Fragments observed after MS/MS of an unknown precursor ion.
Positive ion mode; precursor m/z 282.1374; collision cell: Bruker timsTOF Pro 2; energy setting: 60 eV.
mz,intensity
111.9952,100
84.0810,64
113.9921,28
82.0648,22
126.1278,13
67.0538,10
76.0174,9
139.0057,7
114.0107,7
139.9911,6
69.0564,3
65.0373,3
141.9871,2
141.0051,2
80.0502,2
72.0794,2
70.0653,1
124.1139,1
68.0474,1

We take [M+H]+, so the intact neutral weighs 282.1374 - 1.0073 = 281.1301 Da.
Of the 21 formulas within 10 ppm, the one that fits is C14H20ClN3O (+2.3 ppm, RDBE 6).
Explained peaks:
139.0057 C6H4ClN2+, loss of C8H17NO
126.1278 C8H16N+, loss of C6H5ClN2O
111.9952 C5H3ClN+, loss of C9H18N2O
84.0810 C5H10N+, loss of C9H11ClN2O; tetrahydropyridinium (piperidine type)
82.0648 C5H8N+, loss of C9H13ClN2O
76.0174 C5H2N+, loss of C9H19ClN2O
67.0538 C5H7+, loss of C9H14ClN3O
Parts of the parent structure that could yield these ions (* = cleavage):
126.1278 *C1CCN(C(C)C)CC1
111.9952 *c1cc(Cl)ccn1
82.0648 *C1CCN(*)CC1
76.0174 *c1ccnc(*)c1
The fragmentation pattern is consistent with c1(Cl)ccnc(C(=O)NC2CCN(C(C)C)CC2)c1, formula C14H20ClN3O.
